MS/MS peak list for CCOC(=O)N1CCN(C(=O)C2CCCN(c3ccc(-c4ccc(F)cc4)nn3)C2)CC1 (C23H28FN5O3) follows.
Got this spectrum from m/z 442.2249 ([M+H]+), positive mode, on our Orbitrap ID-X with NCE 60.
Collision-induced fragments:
S (>30%): 284.120 [C16H15FN3O+], 191.062, 94.065 [C6H8N+], 256.125 [C15H15FN3+], 67.054 [C5H7+]
M (5-30%): 53.039 [C4H5+], 266.109 [C16H13FN3+], 228.094 [C13H11FN3+], 42.034 [C2H4N+], 202.078 [C11H9FN3+], 226.078 [C13H9FN3+]
W (<5%): 95.049 [C6H7O+], 216.094 [C12H11FN3+]
